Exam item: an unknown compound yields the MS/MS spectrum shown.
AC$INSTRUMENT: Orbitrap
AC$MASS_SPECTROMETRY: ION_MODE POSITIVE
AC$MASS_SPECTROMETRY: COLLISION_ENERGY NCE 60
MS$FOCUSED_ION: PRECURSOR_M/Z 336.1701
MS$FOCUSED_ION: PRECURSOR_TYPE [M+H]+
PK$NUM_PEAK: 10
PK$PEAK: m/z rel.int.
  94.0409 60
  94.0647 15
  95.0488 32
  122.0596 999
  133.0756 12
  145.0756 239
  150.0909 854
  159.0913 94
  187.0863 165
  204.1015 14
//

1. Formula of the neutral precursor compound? C20H21N3O2
2. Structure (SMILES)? CCOc1ccc(N2CC(c3nc4ccc(C)cc4[nH]3)CC2=O)cc1
